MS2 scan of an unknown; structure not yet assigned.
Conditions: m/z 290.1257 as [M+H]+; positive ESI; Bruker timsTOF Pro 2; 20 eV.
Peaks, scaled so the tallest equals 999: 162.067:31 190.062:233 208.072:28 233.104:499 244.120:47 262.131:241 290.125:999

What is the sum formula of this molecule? C13H15N5O3
Structure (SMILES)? Cc1cc(C(=O)N2CCNC(=O)C2)c2c(=O)[nH]n(C)c2n1
Identity: 4-{1,6-dimethyl-3-oxo-1H,2H,3H-pyrazolo[3,4-b]pyridine-4-carbonyl}piperazin-2-one
